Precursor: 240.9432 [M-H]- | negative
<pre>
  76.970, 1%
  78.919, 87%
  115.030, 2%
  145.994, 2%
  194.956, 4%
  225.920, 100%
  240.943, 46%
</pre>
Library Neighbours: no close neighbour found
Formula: C8H7BrN2S
Precursor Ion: C8H6BrN2S-
Groups: thioether, benzene ring, imidazole, aryl bromide
Smiles: CSc1nc2ccc(Br)cc2[nH]1
Instrument: Orbitrap ID-X, MSn scans merged into one pseudo-MS2
Collision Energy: NCE 20/40/45/60 merged
